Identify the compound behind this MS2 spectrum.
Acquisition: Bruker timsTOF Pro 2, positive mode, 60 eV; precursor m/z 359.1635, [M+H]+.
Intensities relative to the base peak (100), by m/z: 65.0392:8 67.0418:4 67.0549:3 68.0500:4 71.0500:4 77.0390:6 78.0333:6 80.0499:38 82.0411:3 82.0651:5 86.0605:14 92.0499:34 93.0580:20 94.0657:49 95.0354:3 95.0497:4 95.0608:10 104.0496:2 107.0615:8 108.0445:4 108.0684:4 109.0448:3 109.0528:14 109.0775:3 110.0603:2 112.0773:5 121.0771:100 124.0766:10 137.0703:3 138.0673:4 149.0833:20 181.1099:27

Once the [M+H]+ adduct is accounted for, M = 359.1635 - 1.0073 = 358.1562 Da.
Accurate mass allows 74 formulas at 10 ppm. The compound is C17H19FN6O2 (+2.4 ppm, 11 rings plus double bonds).
Key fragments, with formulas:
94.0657 C6H8N+, loss of C11H12FN5O2
92.0499 C6H6N+, loss of C11H14FN5O2
86.0605 C4H8NO+, loss of C13H12FN5O
80.0499 C5H6N+, loss of C12H14FN5O2
78.0333 C5H4N+, loss of C12H16FN5O2
Compound: COC1CN(Cc2nc(Cc3cccc(F)c3)no2)CC1c1c[nH]nn1; Formula: C17H19FN6O2
